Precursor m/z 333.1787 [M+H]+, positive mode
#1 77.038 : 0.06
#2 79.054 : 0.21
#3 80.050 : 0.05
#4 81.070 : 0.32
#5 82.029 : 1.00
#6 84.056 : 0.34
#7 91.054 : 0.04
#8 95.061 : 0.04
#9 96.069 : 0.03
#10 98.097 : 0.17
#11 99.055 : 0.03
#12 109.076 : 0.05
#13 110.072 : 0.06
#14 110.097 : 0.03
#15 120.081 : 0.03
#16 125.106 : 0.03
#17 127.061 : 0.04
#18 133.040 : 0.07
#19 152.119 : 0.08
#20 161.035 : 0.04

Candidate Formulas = C14H20N8O2 (+1.5 ppm), C21H26ClF (+2.2 ppm), C18H30ClFS (-8.0 ppm), C11H24N8O2S (-8.6 ppm); 34 CHNOPSFCl formulas within 10 ppm
Formula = C14H20N8O2
Groups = amide
Smiles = Cn1nncc1C(=O)NC1CCCCC1NC(=O)c1cnnn1C
Instrument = Bruker timsTOF Pro 2
Collision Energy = 60 eV
Ccs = 185.4
